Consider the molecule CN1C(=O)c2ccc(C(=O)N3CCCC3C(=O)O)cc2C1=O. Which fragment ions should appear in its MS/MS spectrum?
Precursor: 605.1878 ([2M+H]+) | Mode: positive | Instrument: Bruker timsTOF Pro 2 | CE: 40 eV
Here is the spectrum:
70.0654	4	C4H8N+
147.0657	7
188.0348	53	C10H6NO3+
257.0923	100	C14H13N2O3+
267.0030	3
303.0965	60	C15H15N2O5+
Ion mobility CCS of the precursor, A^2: 231.2
